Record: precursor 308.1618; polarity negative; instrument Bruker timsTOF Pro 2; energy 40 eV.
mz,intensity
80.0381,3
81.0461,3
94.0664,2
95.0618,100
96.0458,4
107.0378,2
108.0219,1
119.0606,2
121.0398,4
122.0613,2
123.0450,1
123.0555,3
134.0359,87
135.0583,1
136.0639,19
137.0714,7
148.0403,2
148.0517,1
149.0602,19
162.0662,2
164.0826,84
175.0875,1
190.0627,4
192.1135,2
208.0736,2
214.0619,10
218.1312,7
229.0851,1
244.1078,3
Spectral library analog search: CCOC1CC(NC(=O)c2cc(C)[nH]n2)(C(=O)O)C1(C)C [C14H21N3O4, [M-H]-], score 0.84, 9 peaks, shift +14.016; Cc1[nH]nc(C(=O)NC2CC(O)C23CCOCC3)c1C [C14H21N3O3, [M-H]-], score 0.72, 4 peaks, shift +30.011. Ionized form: [M-H]-. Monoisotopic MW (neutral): 309.1689. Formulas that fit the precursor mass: C15H23N3O4 (+0.7 ppm), C16H24FN3S (+5.1 ppm), C14H26F2NO2P (+7.0 ppm), C15H23F4NO (-8.1 ppm); 20 CHNOPSFCl formulas within 10 ppm. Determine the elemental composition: C15H23N3O4. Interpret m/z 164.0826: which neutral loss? C7H12O3. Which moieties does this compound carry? carboxylic acid; amide; pyrazole. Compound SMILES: CCOC1CC(NC(=O)c2cn(C)nc2C)(C(=O)O)C1(C)C.
